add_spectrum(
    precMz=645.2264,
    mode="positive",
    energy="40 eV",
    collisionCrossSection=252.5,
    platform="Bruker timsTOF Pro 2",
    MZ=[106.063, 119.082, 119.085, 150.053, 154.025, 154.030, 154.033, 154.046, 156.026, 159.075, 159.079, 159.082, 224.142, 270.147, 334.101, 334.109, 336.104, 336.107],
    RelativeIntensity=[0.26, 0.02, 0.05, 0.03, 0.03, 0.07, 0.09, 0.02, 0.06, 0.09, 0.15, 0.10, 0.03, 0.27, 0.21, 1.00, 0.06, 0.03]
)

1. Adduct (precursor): [2M+Na]+
2. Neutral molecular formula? C15H21NO4S
3. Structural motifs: carboxylic acid, sulfonamide, benzene ring
4. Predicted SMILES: CCc1ccc(CS(=O)(=O)N(CC(=O)O)C2CCC2)cc1
